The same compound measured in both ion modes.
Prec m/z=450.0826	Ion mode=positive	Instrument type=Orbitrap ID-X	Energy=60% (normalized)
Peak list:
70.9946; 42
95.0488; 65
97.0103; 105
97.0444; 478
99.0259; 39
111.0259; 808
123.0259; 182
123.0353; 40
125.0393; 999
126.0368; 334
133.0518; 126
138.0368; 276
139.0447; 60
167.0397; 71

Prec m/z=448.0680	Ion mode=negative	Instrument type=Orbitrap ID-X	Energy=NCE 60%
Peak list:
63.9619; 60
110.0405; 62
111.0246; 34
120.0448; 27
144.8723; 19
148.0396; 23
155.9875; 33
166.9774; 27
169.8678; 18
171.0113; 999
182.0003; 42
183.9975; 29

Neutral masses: 449.0753 from 450.0826 as [M+H]+; 449.0753 from 448.0680 as [M-H]-.
Question: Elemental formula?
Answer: C21H20FNO5S2
Question: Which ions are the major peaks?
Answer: from the [M+H]+ precursor, 138.0368 C7H8NS+, 126.0368 C6H8NS+, 125.0393 C7H6FO+, 111.0259 C6H7S+, 97.0444 C6H6F+
Question: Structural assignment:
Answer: COc1ccc(S(=O)(=O)C(CNC(=O)COc2ccccc2F)c2cccs2)cc1
